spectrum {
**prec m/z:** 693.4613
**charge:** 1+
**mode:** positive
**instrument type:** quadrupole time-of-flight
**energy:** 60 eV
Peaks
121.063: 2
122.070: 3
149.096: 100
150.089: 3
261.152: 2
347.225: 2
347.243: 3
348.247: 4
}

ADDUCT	[2M+H]+
FORMULA	C20H30N2O3
RDBE	7
SMILES	COc1ccccc1C(C)(C)C(=O)N1CCN(C2CCCC2O)CC1
